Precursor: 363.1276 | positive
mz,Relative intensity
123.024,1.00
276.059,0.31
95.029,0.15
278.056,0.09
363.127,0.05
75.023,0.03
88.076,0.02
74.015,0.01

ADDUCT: [M+H]+
NEUTRAL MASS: 362.1197
FORMULA: C19H20ClFN2O2
PRECURSOR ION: C19H21ClFN2O2+
NEUTRAL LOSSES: C4H9NO (morpholine) to 276.059
SMILES: O1CCN(C(CNC(=O)c2ccccc2F)c2ccc(Cl)cc2)CC1
NAME: N-[2-(4-chlorophenyl)-2-(morpholin-4-yl)ethyl]-2-fluorobenzamide
INSTRUMENT: Bruker timsTOF Pro 2
COLLISION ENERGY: 20/40/60 eV combined
CCS: 184.7
